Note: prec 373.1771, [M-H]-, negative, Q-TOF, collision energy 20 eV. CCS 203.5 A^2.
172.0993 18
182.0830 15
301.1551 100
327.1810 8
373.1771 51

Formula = C20H26N2O5
Fragments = 327.1810 C20H25NO3-; 301.1551 C17H21N2O3-; 182.0830 C9H12NO3-; 172.0993 C8H14NO3-
Rdbe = 9
Smiles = O=C(O)CCN(C(=O)C1CC(=O)N(Cc2ccccc2)C1)C1CCOCC1
